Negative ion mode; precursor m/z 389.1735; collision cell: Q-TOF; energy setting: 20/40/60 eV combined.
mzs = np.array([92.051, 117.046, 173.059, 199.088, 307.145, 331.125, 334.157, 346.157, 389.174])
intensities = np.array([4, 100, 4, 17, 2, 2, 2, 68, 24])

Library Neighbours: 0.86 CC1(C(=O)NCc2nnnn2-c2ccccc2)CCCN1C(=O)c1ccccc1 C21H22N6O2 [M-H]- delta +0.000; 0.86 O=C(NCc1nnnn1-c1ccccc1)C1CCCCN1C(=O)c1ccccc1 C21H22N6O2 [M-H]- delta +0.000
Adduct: [M-H]-
Formula: C21H22N6O2
Fragments: 199.088 C12H11N2O-; 173.059 C7H5N6-
Groups: amide; lactam; benzene ring
Smiles: Cc1ccc(CN2C(=O)CCC2C(=O)NCc2nnnn2-c2ccccc2)cc1
Name: 1-[(4-methylphenyl)methyl]-5-oxo-N-[(1-phenyl-1H-1,2,3,4-tetrazol-5-yl)methyl]pyrrolidine-2-carboxamide
